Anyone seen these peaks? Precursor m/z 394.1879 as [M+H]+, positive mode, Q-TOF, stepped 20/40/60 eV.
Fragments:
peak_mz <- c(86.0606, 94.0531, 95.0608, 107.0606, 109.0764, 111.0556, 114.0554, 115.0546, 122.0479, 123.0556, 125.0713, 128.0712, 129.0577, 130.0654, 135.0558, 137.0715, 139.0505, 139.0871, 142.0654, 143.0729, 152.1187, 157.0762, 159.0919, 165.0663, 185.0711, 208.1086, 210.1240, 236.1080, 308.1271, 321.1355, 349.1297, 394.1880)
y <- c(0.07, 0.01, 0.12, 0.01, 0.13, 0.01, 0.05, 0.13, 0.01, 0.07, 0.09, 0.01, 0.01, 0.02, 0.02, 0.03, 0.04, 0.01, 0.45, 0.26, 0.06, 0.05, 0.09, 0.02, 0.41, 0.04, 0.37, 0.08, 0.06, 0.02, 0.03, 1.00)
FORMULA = C21H23N5O3
GROUPS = amide; lactam; benzene ring; pyridine; morpholine; pyrazole
SMILES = CCN1C(=O)COC(C(=O)NCc2cnc3ccccc3c2)C1c1cnn(C)c1
